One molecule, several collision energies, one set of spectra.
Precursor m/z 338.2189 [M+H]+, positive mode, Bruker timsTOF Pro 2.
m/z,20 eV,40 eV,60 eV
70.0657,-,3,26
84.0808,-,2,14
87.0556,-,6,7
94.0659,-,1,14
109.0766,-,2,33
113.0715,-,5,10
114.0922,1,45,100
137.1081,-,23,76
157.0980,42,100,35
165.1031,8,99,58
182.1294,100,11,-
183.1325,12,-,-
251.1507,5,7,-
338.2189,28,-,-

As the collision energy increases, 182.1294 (C9H16N3O+) gives way to 114.0922 (C6H12NO+) as the dominant ion.
Question: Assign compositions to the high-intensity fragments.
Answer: 182.1294 C9H16N3O+; 165.1031 C9H13N2O+; 157.0980 C7H13N2O2+; 137.1081 C8H13N2+; 114.0922 C6H12NO+; 113.0715 C5H9N2O+; 109.0766 C6H9N2+; 94.0659 C6H8N+
Question: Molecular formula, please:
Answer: C16H27N5O3
Question: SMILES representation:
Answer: CCc1n[nH]c(=O)c(CNC(=O)NCCN2CCOCC2)c1CC
Question: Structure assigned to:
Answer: 3-[(5,6-diethyl-3-oxo-2,3-dihydropyridazin-4-yl)methyl]-1-[2-(morpholin-4-yl)ethyl]urea
